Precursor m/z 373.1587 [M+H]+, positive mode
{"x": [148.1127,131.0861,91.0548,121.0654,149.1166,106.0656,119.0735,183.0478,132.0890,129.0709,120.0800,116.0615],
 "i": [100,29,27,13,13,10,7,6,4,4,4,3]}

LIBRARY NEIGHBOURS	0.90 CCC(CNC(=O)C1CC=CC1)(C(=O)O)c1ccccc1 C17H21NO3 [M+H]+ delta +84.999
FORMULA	C20H24N2O3S
NAME	1-[1-(4-methanesulfonylphenyl)ethyl]-3-[(1-phenylcyclopropyl)methyl]urea
SMILES	CC(NC(=O)NCC1(c2ccccc2)CC1)c1ccc(S(C)(=O)=O)cc1
INSTRUMENT	Bruker timsTOF Pro 2
COLLISION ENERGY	40 eV
CCS	192.9
